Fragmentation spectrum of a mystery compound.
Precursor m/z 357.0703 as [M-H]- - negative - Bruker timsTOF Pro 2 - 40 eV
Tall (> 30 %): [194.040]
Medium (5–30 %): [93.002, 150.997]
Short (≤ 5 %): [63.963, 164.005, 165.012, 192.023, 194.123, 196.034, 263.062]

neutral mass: 358.0769
fragments: 194.040 C8H8N3OS-, 150.997 C6H3N2OS-, 93.002 C2H5O2S-
formula: C13H18N4O4S2
rdbe: 7
groups: amide; sulfonamide; thiophene; pyrimidine
smiles: N(C)(Cc1nc2ccsc2c(=O)[nH]1)C(=O)CN(C)S(=O)(=O)CC
